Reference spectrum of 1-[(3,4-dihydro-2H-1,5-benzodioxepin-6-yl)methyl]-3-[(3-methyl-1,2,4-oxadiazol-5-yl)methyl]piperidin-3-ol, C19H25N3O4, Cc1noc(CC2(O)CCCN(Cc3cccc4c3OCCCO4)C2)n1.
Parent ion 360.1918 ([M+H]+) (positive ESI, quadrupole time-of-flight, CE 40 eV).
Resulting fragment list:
<pre>
107.050, 5
117.071, 5
135.045, 26
135.081, 3
163.076, 100
</pre>
